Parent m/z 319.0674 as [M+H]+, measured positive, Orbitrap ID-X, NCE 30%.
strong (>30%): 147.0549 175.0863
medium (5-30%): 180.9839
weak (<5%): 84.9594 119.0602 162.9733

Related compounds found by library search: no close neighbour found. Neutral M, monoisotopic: 318.0594. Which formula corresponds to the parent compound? C16H15ClN2OS. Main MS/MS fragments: 175.0863 C10H11N2O+; 147.0549 C8H7N2O+. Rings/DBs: 10. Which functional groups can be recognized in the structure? thioether; benzene ring; imidazole; aryl chloride. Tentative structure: O=c1[nH]c2ccccc2n1CCCSc1ccc(Cl)cc1.
